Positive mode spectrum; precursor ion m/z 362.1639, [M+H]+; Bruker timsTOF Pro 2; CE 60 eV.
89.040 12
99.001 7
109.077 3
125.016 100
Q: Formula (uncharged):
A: C19H24ClN3O2
Q: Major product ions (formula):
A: 125.016 C7H6Cl+, 109.077 C6H9N2+, 89.040 C7H5+
Q: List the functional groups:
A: amide; benzene ring; pyrazole; aryl chloride
Q: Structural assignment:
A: O=C(C1CCCO1)N(C)Cc1c(C)nn(Cc2ccccc2Cl)c1C
